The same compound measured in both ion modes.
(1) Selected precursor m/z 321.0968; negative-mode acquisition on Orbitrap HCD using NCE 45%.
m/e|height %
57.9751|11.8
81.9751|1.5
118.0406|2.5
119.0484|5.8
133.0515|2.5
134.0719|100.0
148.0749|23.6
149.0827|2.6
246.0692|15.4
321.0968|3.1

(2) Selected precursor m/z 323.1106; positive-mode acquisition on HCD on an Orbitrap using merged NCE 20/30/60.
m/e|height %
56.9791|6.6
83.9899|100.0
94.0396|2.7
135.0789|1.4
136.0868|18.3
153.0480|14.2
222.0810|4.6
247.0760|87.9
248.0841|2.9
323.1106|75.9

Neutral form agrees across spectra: 322.1041 from 321.0968 as [M-H]-, 322.1033 from 323.1106 as [M+H]+.
Best-fit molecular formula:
C13H18N6S2
Exercise: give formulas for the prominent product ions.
from the [M-H]- precursor, 246.0692 C10H10N6S-
Structure, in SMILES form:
CCCSCc1nnc2sc(-c3cc(C(C)C)[nH]n3)nn12
